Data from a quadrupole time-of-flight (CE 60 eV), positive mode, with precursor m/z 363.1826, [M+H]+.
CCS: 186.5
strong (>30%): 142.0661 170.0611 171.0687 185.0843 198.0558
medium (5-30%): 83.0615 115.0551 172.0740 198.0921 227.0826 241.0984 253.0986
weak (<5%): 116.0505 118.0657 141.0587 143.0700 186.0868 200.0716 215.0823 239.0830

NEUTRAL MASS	362.1743
PRECURSOR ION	C21H23N4O2+
FRAGMENTS	253.0986 C15H13N2O2+; 227.0826 C13H11N2O2+; 198.0558 C12H8NO2+; 170.0611 C11H8NO+; 142.0661 C10H8N+
FORMULA	C21H22N4O2
RDBE	13
GROUPS	amide, benzene ring, pyridine, piperidine, pyrazole
SMILES	Cn1nccc1C1CCCCN1C(=O)c1cccc(Oc2ccncc2)c1
